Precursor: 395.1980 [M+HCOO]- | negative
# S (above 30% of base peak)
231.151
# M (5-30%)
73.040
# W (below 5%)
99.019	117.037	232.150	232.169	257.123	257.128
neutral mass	350.1994
candidate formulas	C22H26N2O2 (+1.1 ppm), C12H27FN8OS (-4.2 ppm), C16H31ClN2O4 (+7.3 ppm), C18H22N8 (+8.7 ppm), C19H27F5 (-10.0 ppm); 33 CHNOPSFCl formulas within 10 ppm
formula	C22H26N2O2
precursor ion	C23H27N2O4-
fragments	231.151 C14H19N2O-; 73.040 C2H5N2O-
groups	amide, benzene ring
smiles	CC1CCCc2ccccc2C1NC(=O)CNC(=O)Cc1ccccc1
instrument	Bruker timsTOF Pro 2
collision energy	40 eV
ccs	196.1
